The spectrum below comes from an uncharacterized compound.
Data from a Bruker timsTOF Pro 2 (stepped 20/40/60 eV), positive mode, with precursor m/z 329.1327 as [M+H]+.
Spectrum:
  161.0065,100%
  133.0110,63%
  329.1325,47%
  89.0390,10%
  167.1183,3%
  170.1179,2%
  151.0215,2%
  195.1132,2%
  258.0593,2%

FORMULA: C18H20N2O2S
SMILES: O=C(c1cccc2ccsc12)N1CCC(C(=O)N2CCCC2)C1
